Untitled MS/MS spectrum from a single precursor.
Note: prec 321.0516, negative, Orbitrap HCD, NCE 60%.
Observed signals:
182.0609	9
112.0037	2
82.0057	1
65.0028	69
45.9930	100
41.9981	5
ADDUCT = [M-H]-
FORMULA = C17H10N2O5
SMILES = O=C(Nc1ccc2c(c1)oc1ccccc12)c1ccc([N+](=O)[O-])o1
